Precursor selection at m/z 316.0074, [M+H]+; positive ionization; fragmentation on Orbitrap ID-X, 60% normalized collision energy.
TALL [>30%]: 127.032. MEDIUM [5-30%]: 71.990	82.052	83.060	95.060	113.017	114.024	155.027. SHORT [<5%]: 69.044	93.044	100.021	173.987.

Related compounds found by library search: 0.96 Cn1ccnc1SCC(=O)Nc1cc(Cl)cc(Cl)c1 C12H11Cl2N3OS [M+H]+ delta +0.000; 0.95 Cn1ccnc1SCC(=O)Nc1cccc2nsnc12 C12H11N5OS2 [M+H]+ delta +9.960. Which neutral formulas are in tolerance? C12H11Cl2N3OS (+0.4 ppm), C14H4F2N3O2P (-2.5 ppm), C10HF4N5O3 (-4.5 ppm), C8H3F2N7O3S (+4.8 ppm); 37 CHNOPSFCl formulas within 5 ppm. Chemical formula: C12H11Cl2N3OS. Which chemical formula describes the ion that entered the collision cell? C12H12Cl2N3OS+. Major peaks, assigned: 173.987 C7H6Cl2N+; 155.027 C6H7N2OS+; 127.032 C5H7N2S+; 114.024 C4H6N2S+; 113.017 C4H5N2S+; 83.060 C4H7N2+; 82.052 C4H6N2+; 71.990 C2H2NS+. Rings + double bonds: 8. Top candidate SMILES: Cn1ccnc1SCC(=O)Nc1cc(Cl)ccc1Cl.
